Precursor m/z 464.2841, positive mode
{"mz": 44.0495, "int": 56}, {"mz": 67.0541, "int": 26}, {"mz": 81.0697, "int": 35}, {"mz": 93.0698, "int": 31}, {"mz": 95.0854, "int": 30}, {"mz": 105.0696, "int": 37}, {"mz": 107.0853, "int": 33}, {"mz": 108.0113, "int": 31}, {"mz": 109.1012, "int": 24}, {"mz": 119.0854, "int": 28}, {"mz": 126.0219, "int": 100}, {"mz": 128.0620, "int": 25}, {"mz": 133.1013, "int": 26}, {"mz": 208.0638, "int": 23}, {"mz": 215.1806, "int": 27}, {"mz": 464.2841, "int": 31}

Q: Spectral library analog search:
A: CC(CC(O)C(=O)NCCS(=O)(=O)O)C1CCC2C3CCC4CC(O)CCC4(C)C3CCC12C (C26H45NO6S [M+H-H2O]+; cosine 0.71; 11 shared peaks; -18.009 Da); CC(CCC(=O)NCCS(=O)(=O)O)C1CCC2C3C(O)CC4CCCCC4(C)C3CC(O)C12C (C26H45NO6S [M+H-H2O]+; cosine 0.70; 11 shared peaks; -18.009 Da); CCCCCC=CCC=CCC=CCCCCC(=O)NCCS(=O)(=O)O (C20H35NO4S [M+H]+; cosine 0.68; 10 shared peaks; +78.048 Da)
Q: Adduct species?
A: [M+H-2H2O]+
Q: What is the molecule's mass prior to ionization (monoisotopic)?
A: 499.2968
Q: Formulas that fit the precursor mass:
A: C26H45NO6S (+2.4 ppm), C32H38FN3O (-3.9 ppm), C20H46N5O5PS (+4.5 ppm); 53 CHNOPSFCl formulas within 5 ppm
Q: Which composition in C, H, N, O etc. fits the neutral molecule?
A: C26H45NO6S
Q: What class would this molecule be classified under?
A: Bile acids, alcohols and derivatives
Q: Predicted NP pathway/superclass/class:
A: Terpenoids; Steroids
Q: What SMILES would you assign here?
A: CC(CCC(=O)NCCS(=O)(=O)O)C1CCC2C3CCC4CC(O)CCC4(C)C3CC(O)C12C
Q: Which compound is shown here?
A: Taurodeoxycholic acid
Q: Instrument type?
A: Orbitrap ID-X, MSn scans merged into one pseudo-MS2
Q: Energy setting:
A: stepped or merged NCE 20/30/40/60
